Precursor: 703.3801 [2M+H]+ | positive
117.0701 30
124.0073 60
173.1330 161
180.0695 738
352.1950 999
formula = C19H29NO3S
precursor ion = C38H59N2O6S2+
fragments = 352.1950 C19H30NO3S+, 180.0695 C6H14NO3S+, 173.1330 C13H17+
groups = amide; sulfone; benzene ring
smiles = CC(C)C1CCc2ccccc2C1NC(=O)CS(=O)(=O)C(C)(C)C
name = 2-(2-methylpropane-2-sulfonyl)-N-[2-(propan-2-yl)-1,2,3,4-tetrahydronaphthalen-1-yl]acetamide
instrument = Bruker timsTOF Pro 2
collision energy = 20 eV
ccs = 263.8
